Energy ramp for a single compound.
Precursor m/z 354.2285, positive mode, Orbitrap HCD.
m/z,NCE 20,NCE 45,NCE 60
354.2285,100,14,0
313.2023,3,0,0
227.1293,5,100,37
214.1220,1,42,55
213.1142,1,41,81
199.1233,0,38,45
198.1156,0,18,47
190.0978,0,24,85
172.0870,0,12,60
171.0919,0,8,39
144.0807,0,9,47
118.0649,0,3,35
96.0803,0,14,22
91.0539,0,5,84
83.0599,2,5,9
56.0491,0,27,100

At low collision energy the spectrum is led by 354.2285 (C20H28N5O+); at high energy, 56.0491 (C3H6N+) takes over.
Q: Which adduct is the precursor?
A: [M+H]+
Q: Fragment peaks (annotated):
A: 227.1293 C13H15N4+; 213.1142 C12H13N4+; 172.0870 C10H10N3+; 171.0919 C11H11N2+; 96.0803 C6H10N+; 91.0539 C7H7+; 56.0491 C3H6N+
Q: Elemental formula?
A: C20H27N5O
Q: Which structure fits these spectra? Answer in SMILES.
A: CC1CCCCN1C(=O)CN1CCn2c(Cc3ccccc3)nnc2C1
